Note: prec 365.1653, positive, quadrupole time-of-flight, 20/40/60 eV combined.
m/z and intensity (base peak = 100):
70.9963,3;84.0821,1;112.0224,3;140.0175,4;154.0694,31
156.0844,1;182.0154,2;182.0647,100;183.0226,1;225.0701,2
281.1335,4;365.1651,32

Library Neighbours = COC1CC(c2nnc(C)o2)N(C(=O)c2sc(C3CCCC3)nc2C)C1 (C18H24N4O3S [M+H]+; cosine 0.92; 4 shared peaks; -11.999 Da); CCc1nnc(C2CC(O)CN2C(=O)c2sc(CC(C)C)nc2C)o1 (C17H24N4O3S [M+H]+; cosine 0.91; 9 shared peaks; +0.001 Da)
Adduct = [M+H]+
Formula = C17H24N4O3S
Fragments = 281.1335 C14H21N2O2S+; 182.0647 C9H12NOS+; 154.0694 C8H12NS+; 140.0175 C6H6NOS+
Groups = amide; methoxy; pyrrolidine; thiazole
Smiles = COC1CC(c2nnc(C)o2)N(C(=O)c2sc(CC(C)C)nc2C)C1
